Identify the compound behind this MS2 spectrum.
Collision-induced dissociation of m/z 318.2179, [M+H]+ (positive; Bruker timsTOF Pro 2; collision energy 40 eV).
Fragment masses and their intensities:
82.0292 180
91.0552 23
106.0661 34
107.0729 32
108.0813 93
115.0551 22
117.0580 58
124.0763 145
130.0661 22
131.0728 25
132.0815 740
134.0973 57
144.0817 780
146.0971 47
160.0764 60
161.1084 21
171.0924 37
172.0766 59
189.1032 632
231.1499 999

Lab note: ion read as [M+H]+, so M = 318.2179 - 1.0073 = 317.2106 Da.
12 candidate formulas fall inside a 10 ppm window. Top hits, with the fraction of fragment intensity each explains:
C18H27N3O2 +0.9 ppm, 99%
C8H25F2N9O2 +2.2 ppm, 65%
C11H24FN9O +5.8 ppm, 40%
C14H23N9 +9.4 ppm, 72%
Anyone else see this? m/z 189.1032 fits C11H13N2O+ from C18H27N3O2 but nothing from C14H23N9.
C18H27N3O2 was retained as the molecular formula: +0.9 ppm, RDBE 7, best fragment agreement.
Product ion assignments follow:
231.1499 C14H19N2O+, loss of morpholine (C4H9NO)
189.1032 C11H13N2O+, loss of C7H15NO
144.0817 C10H10N+, loss of C8H18N2O2
132.0815 C9H10N+, loss of C9H18N2O2
124.0763 C7H10NO+, loss of C11H18N2O
108.0813 C7H10N+, loss of C11H18N2O2
82.0292 C4H4NO+, loss of C14H24N2O
Substructures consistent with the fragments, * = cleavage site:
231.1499 *Cc1ccccc1NC1CCN(C(C)C)C1=O
189.1032 *Nc1ccccc1CN1CCOCC1
124.0763 *C1CCN(C(C)C)C1=O
108.0813 *Cc1ccccc1N*
Compound: CC(C)N1CCC(Nc2ccccc2CN2CCOCC2)C1=O; Formula: C18H27N3O2
